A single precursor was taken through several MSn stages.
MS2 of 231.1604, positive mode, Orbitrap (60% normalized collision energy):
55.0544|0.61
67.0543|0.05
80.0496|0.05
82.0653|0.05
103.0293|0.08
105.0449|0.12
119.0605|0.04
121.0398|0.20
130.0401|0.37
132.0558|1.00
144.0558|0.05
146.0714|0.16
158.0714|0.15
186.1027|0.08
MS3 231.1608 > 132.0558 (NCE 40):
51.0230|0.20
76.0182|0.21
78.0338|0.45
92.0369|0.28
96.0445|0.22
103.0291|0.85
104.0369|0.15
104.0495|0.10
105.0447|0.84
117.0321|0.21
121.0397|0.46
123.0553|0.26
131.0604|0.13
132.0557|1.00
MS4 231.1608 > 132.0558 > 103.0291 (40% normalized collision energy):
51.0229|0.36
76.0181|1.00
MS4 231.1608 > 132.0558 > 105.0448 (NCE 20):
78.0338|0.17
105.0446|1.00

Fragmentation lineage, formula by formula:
C13H19N4+ -(C6H13N)-> C7H6N3+ -(CH3N)-> C6H3N2+
C13H19N4+ -(C6H13N)-> C7H6N3+ -(CHN)-> C6H5N2+
ADDUCT: [M+H]+
FORMULA: C13H18N4
SMILES: N#Cc1ccc(N2CCC(CCN)CC2)cn1
